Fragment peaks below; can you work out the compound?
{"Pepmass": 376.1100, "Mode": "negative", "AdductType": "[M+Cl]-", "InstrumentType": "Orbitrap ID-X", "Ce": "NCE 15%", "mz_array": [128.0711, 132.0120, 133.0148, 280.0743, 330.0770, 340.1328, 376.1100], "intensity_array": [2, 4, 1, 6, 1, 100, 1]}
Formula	C16H16FN7O
Smiles	Cn1nncc1C(=O)NC1CCc2nnc(-c3ccc(F)cc3)n2C1
